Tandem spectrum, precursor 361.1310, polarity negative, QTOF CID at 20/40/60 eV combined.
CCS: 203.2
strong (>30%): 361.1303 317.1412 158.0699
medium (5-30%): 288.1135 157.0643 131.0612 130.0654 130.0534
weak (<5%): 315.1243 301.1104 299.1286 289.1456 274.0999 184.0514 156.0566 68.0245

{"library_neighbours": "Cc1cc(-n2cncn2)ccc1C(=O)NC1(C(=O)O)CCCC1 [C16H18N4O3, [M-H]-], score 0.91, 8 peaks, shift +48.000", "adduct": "[M-H]-", "formula": "C20H18N4O3", "groups": "carboxylic acid; amide; benzene ring", "smiles": "Cc1cc(-n2cncn2)ccc1C(=O)N1Cc2ccccc2CC1C(=O)O"}
